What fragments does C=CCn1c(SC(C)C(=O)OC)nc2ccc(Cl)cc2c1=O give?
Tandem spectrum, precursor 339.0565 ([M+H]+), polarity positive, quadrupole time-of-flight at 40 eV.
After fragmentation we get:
strong (>30%): 180.0218 239.0050
medium (5-30%): 179.0016 195.9626 208.0166 236.9889 253.0212 279.0352
